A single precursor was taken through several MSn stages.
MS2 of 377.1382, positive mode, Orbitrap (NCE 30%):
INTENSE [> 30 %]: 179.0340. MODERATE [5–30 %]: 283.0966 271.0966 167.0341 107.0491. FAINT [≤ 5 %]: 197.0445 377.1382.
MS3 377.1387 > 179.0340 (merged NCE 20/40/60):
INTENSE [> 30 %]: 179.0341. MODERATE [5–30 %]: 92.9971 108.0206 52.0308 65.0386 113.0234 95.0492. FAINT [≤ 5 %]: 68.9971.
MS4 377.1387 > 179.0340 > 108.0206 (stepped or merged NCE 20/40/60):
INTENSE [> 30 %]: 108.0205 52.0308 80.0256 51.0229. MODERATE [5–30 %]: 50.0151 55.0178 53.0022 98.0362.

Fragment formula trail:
C23H21O5+ -(C14H14O)-> C9H7O4+ -(C3H3O2)-> C6H4O2+
1. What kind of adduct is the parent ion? [M+H]+
2. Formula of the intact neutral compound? C23H20O5
3. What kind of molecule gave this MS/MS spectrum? Phenylpropanoids and polyketides > Diarylheptanoids > Linear diarylheptanoids
4. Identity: 2',4'-dihydroxy-3'-(2-hydroxy benzyl)-6'-methoxy chalcone
5. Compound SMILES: COc1cc(O)c(Cc2ccccc2O)c(O)c1C(=O)C=Cc1ccccc1
